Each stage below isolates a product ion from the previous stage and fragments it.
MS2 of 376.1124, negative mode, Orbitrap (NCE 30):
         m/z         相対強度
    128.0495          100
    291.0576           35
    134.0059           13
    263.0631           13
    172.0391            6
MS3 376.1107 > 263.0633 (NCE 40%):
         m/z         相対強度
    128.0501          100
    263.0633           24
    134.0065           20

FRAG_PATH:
C21H18N3O2S- -(C5H7NO2)-> C16H11N2S-
{"adduct": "[M-H]-", "formula": "C21H19N3O2S", "smiles": "CC(C)NC(=O)Cn1cc(C(=O)c2cc3cccnc3s2)c2ccccc21"}
